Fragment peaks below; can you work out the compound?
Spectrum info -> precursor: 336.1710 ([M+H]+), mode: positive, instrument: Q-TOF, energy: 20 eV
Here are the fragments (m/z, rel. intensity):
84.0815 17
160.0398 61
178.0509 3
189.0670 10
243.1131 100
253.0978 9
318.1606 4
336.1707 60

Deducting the [M+H]+ adduct from the precursor gives 336.1710 - 1.0073 = 335.1637 Da.
We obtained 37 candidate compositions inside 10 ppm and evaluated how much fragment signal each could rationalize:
C12H23ClFN7O +0.2 ppm, 99%
C11H23FN7O2P +0.7 ppm, 99%
C20H21N3O2 +1.0 ppm, 99%
C15H24F3N3S -1.7 ppm, 98%
Candidate C20H21N3O2 preferred (+1.0 ppm, RDBE 12); candidates such as C12H23ClFN7O achieve the same coverage only with more heteroatom kinds.
Explained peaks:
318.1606 C20H20N3O+, loss of water (H2O)
243.1131 C14H15N2O2+, loss of C6H7N
189.0670 C10H9N2O2+, loss of C10H13N
160.0398 C9H6NO2+, loss of C11H16N2
84.0815 C5H10N+, loss of C15H12N2O2; tetrahydropyridinium (piperidine type)
Verdict: Cc1nc2c(C(=O)N3CCCC(Nc4ccccc4)C3)cccc2o1 (formula C20H21N3O2).
